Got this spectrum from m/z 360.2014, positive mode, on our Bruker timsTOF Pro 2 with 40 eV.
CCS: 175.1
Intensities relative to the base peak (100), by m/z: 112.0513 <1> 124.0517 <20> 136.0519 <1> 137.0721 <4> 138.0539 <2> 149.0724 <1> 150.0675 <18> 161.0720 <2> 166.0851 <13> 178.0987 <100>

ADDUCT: [M+H]+
FORMULA: C16H24F3N5O
SMILES: C1CN(CC(F)(F)F)CCC1NC1CCCN(c2ncc[nH]c2=O)C1
